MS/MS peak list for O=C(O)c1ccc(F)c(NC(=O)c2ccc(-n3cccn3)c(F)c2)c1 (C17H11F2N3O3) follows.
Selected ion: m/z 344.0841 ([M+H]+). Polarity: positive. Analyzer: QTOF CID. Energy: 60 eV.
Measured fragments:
Peak m/z | I | Ion
189.047 | 100 | 
161.051 | 88 | C9H6FN2+
134.040 | 71 | 
141.045 | 20 | 
133.045 | 20 | 
107.030 | 17 | C7H4F+
108.024 | 13 | C6H3FN+
114.034 | 11 | 
154.030 | 10 | C7H5FNO2+
106.029 | 8 | C6H4NO+
160.043 | 8 | C9H5FN2+
115.041 | 7 | 
Collision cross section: 168.3
